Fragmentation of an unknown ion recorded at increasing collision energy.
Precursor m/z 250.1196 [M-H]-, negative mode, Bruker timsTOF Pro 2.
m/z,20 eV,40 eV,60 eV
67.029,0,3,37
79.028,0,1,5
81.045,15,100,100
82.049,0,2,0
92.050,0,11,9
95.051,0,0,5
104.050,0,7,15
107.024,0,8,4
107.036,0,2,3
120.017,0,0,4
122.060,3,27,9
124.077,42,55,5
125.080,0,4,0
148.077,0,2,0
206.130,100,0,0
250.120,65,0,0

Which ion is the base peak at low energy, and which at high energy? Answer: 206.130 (C11H16N3O-) and 81.045 (C4H5N2-), respectively.
Major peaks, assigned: 206.130 C11H16N3O-, 124.077 C7H10NO-, 122.060 C7H8NO-, 104.050 C7H6N-, 92.050 C6H6N-, 81.045 C4H5N2-, 67.029 C3H3N2-. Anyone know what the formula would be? C12H17N3O3. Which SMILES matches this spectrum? CC1CCCN(C(=O)c2cncn2C)C1C(=O)O.
